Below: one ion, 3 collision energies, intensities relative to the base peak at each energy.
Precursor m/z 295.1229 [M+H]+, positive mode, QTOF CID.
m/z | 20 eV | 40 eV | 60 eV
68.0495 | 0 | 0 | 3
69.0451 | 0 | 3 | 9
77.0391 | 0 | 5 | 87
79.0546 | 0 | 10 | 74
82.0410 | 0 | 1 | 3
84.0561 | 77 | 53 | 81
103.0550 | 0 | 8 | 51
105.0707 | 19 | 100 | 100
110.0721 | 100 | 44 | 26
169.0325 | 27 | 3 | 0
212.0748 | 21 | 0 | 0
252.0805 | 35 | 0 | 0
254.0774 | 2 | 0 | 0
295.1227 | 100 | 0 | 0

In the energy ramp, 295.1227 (C13H19N4O2S+) starts as the base peak and 105.0707 (C8H9+) ends as it.
Can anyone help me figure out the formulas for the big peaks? 212.0748 C10H14NO2S+, 169.0325 C8H9O2S+, 110.0721 C5H8N3+, 105.0707 C8H9+, 103.0550 C8H7+, 84.0561 C3H6N3+, 77.0391 C6H5+. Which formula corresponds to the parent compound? C13H18N4O2S. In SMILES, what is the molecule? Cc1ccc(C)c(S(=O)(=O)NC(C)c2nncn2C)c1.
